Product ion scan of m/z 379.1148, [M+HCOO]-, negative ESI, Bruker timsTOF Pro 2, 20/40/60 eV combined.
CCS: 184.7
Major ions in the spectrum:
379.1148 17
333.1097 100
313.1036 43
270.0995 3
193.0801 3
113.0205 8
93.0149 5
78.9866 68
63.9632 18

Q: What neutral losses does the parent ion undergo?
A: CH2O2 (formic acid from the adduct) to 333.1097
Q: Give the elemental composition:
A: C14H20F2N2O3S
Q: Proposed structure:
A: CCC(NC(=O)NCCCS(C)(=O)=O)c1cc(F)ccc1F
Q: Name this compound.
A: 1-[1-(2,5-difluorophenyl)propyl]-3-(3-methanesulfonylpropyl)urea
